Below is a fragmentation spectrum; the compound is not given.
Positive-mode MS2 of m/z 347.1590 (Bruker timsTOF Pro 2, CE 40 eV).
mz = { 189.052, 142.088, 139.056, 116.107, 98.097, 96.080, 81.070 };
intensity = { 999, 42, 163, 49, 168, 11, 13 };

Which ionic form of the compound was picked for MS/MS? [M+H]+. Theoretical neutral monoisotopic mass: 346.1504. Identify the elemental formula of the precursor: C16H22F3N2O3+. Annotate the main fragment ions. 189.052 C9H8F3O+; 142.088 C7H12NO2+; 116.107 C6H14NO+; 98.097 C6H12N+. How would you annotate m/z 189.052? C9H8F3O+. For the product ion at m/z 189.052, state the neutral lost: C7H14N2O2. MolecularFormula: C16H21F3N2O3. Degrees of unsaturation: 6. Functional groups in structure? alcohol, methoxy, urea, benzene ring, pyrrolidine, trifluoromethyl. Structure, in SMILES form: COc1ccc(C(NC(=O)N2CCC(C(C)O)C2)C(F)(F)F)cc1. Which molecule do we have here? 3-(1-hydroxyethyl)-N-[2,2,2-trifluoro-1-(4-methoxyphenyl)ethyl]pyrrolidine-1-carboxamide.
